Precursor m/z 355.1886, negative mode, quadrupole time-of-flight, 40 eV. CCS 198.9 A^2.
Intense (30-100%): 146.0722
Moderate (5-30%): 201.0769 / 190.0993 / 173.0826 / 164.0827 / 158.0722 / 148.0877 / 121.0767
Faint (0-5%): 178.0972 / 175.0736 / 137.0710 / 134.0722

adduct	[M-H]-
neutral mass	356.1961
precursor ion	C18H23N6O2-
formula	C18H24N6O2
rdbe	10
groups	amide; methoxy; pyrrolidine
name	4-[(2S,4R)-2-(3-cyclopropyl-1H-1,2,4-triazol-5-yl)-4-methoxypyrrolidine-1-carbonyl]-3-ethyl-6-methylpyridazine
smiles	CCc1nnc(C)cc1C(=O)N1CC(OC)CC1c1nc(C2CC2)n[nH]1
